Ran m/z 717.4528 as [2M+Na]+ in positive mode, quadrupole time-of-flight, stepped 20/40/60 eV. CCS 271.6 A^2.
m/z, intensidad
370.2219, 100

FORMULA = C18H29N5O2
FRAGMENTS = 370.2219 C18H29N5NaO2+
